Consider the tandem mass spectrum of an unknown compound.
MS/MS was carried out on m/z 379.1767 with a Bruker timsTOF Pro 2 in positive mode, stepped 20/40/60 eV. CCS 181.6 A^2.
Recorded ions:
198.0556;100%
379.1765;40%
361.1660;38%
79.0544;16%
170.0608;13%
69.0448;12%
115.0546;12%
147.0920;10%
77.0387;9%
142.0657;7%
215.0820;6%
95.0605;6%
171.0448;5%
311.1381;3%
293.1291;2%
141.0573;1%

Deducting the [M+H]+ adduct from the precursor gives 379.1767 - 1.0073 = 378.1694 Da.
A 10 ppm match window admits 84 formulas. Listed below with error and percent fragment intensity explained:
C21H22N4O3 +0.6 ppm, 100%
C14H22N10OS -1.2 ppm, 99%
C16H23ClN8O +2.9 ppm, 100%
C15H23N8O2P +3.3 ppm, 100%
Parsimony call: C21H22N4O3 (+0.6 ppm, RDBE 13) beats C16H23ClN8O, which covers the fragments equally but needs more heteroatom kinds.
Working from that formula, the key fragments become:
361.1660 C21H21N4O2+, loss of water (H2O)
198.0556 C12H8NO2+, loss of C9H15N3O
170.0608 C11H8NO+, loss of C10H15N3O2
79.0544 C6H7+, loss of C15H16N4O3
69.0448 C3H5N2+, loss of C18H18N2O3
Substructure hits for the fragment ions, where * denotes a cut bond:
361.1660 *C1CC(Cn2cccn2)CC1NC(=O)c1ccccc1Oc1cccnc1
198.0556 *C(=O)c1ccccc1Oc1cccnc1
170.0608 *c1ccccc1Oc1cccnc1
79.0544 *c1ccccc1*
Pretty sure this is O=C(NC1CC(Cn2cccn2)CC1O)c1ccccc1Oc1cccnc1 - formula checks out as C21H22N4O3.
